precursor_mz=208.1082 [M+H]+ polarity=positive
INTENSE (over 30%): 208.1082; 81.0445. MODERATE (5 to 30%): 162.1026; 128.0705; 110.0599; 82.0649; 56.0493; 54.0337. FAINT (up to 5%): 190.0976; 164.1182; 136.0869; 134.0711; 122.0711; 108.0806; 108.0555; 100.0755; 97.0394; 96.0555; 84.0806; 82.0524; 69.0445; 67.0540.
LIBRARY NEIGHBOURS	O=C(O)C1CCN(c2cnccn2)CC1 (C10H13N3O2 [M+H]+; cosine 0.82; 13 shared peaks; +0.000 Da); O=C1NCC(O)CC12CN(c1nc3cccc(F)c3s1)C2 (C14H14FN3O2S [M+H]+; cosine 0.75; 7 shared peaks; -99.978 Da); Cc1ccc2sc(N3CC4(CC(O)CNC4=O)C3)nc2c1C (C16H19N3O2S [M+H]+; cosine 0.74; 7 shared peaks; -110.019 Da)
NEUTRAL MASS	207.1008
FORMULA	C10H13N3O2
NEUTRAL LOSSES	CO2 (carbon dioxide) to 164.1182; CH2O2 (formic acid (or H2O + CO)) to 162.1026
SMILES	O=C(O)C1CCCN(c2cnccn2)C1
NAME	1-(Pyrazin-2-yl)piperidine-3-carboxylic acid
INSTRUMENT	Orbitrap ID-X
COLLISION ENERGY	NCE 20/45/60 merged
